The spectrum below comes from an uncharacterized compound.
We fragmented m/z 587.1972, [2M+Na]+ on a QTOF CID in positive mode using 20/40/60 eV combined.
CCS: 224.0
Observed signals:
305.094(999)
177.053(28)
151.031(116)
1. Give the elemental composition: C13H18N2O3S
2. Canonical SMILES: CN(Cc1cscn1)C(=O)C1CCCC(C(=O)O)C1
